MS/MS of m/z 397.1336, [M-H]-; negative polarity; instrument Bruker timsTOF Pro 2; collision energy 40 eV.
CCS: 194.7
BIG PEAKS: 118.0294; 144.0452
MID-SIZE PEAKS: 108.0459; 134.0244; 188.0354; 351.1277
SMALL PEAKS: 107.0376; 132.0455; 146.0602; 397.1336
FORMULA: C22H23ClN2O3
SMILES: CC1(c2cccc(Cl)c2)CCN(C(=O)CC2Oc3ccccc3NC2=O)CC1
